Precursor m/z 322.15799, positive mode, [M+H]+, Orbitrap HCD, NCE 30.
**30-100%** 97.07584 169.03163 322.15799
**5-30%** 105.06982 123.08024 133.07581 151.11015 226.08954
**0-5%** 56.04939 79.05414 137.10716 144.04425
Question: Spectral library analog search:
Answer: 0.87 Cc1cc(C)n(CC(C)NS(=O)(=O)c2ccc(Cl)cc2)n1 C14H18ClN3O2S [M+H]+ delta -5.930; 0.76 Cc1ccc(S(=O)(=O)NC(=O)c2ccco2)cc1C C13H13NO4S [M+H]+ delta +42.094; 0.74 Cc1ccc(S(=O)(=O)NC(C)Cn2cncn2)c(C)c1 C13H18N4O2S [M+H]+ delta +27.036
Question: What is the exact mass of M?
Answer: 321.1511
Question: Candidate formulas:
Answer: C16H23N3O2S (-1.2 ppm), C13H21F2N3O4 (+2.2 ppm), C16H20F5N (-2.7 ppm), C17H24NO3P (+4.2 ppm); 16 CHNOPSFCl formulas within 5 ppm
Question: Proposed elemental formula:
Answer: C16H23N3O2S
Question: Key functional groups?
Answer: sulfonamide, benzene ring, pyrazole
Question: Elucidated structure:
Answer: S(=O)(=O)(NCC(C)n1nc(C)cc1C)c1ccc(C)c(C)c1
